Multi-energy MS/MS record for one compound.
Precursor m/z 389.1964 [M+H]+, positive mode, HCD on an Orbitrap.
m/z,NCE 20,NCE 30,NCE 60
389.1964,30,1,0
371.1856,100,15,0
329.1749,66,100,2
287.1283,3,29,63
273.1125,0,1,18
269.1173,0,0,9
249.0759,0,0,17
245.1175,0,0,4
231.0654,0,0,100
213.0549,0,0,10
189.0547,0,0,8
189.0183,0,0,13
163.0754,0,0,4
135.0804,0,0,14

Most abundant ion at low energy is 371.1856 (C22H27O5+); at high energy it is 231.0654 (C13H11O4+).
fragments	371.1856 C22H27O5+; 329.1749 C20H25O4+; 287.1283 C17H19O4+; 273.1125 C16H17O4+; 249.0759 C13H13O5+; 231.0654 C13H11O4+
formula	C22H28O6
name	Calolongic acid
smiles	CCCC(CC(=O)O)c1c(O)c2c(c3c1OC(C)(C)C=C3)OC(C)C(C)C2=O
reported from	Calophyllum recedens, Calophyllum pinetorum, Calophyllum membranaceum, Calophyllum caledonicum and others
